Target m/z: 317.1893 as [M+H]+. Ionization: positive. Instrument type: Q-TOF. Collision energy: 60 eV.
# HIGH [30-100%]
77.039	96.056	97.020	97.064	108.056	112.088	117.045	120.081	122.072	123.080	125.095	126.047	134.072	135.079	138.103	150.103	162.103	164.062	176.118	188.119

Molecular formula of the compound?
C16H21FN6
Enter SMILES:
CC(C)c1n[nH]c(C2CN(c3cc(F)ncn3)CC2C2CC2)n1
